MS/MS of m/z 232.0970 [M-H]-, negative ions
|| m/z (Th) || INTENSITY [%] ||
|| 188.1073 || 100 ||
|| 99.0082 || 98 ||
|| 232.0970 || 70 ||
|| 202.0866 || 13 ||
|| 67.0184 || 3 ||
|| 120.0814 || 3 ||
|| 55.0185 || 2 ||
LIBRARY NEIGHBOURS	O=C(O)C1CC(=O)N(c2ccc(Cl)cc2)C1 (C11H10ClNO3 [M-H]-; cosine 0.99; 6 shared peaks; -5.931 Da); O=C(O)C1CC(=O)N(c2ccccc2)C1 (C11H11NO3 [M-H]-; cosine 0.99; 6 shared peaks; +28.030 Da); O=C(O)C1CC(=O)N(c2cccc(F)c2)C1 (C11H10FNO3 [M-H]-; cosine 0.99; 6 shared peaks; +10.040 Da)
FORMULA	C13H15NO3
SMILES	O=C1CC(C(=O)O)CN1c1ccccc1CC
INSTRUMENT	Orbitrap ID-X
COLLISION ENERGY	NCE 20
